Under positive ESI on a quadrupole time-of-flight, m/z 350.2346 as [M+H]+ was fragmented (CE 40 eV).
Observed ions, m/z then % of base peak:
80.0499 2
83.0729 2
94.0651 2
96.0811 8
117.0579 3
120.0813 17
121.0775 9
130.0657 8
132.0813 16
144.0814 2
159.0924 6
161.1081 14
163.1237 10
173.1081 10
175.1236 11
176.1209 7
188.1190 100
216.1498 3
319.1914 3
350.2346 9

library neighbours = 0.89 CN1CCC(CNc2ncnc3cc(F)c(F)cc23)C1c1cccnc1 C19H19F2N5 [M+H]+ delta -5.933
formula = C21H27N5
fragments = 188.1190 C11H14N3+, 132.0813 C9H10N+, 120.0813 C8H10N+
groups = tertiary amine, pyridine, pyrrolidine, pyrimidine
smiles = CN1CCC(CNc2nc(C3CC3)nc3c2CCC3)C1c1cccnc1
